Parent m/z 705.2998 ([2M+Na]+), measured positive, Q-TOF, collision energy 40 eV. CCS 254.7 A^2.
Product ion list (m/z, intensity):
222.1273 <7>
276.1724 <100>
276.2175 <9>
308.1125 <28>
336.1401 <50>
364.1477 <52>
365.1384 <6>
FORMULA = C19H23N3OS
GROUPS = amide; benzene ring
SMILES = CCc1nnsc1C(=O)N(C1CC1)C1CC(c2ccccc2C)C1
